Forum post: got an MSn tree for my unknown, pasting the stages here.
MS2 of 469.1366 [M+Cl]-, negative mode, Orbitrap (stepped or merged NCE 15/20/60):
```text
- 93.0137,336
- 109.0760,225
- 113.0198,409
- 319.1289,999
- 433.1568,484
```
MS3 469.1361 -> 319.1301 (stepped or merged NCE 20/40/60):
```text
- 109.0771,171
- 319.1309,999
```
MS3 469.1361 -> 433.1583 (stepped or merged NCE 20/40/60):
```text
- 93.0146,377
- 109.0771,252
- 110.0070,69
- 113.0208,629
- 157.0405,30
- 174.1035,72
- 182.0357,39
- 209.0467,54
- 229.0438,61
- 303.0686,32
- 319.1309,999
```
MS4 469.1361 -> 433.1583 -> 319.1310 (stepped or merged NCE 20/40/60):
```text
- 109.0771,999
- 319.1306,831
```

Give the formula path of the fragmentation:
C23H20ClF2N6O- -(ClH)-> C23H19F2N6O- -(C6H4F2)-> C17H15N6O-
Which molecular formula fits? C23H20F2N6O
What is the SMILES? Fc1cccc(F)c1C(=O)Nc1ccc(Nc2ccc(-n3nc(C)c(C)c3C)nn2)cc1
